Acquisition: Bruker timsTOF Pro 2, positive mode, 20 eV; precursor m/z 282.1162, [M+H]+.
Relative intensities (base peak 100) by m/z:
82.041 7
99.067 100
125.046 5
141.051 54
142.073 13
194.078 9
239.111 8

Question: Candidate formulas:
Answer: C12H13F2N5O (+0.4 ppm), C11H17F2NO5 (+5.1 ppm), C10H19NO8 (-7.6 ppm); 21 CHNOPSFCl formulas within 10 ppm
Question: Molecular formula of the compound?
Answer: C12H13F2N5O
Question: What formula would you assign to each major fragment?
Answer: 239.111 C11H13F2N4+, 142.073 C4H8N5O+, 141.051 C8H7F2+, 99.067 C3H7N4+, 82.041 C3H4N3+
Question: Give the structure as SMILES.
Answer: CC(c1ccc(F)c(F)c1)n1cc(CNC(N)=O)nn1
